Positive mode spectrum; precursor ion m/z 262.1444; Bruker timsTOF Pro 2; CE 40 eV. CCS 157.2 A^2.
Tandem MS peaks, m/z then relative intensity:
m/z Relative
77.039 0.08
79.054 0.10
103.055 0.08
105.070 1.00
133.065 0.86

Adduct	[M+H-NH3]+
Precursor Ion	C15H20NO3+
Formula	C15H22N2O3
Rdbe	6
Groups	amide, methoxy, benzene ring
Smiles	C(N)(=O)C(C)N(CCOC)C(=O)c1cccc(C)c1C
